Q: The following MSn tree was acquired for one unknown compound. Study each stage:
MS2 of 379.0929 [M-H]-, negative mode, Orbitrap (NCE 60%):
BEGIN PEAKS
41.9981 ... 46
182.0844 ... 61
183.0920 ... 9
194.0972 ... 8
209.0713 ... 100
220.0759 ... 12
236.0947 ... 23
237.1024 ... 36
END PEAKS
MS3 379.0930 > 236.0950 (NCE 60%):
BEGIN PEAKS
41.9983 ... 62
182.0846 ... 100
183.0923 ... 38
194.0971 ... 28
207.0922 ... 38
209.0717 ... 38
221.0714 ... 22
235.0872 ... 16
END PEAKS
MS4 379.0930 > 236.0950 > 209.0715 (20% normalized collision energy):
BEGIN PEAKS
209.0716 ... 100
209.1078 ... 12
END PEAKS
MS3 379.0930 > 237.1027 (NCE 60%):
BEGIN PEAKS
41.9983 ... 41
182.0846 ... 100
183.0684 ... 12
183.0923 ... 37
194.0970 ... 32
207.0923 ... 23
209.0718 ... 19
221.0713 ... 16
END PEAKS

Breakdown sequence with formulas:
C20H15N2O6- -(C5H3O5)-> C15H12N2O- -(C2H3)-> C13H9N2O-
C20H15N2O6- -(C5H2O5)-> C15H13N2O-
{"formula": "C20H16N2O6", "class": "Benzene and substituted derivatives / Biphenyls and derivatives", "smiles": "O=C(O)C=CC(=O)Nc1ccc(-c2ccc(NC(=O)C=CC(=O)O)cc2)cc1"}
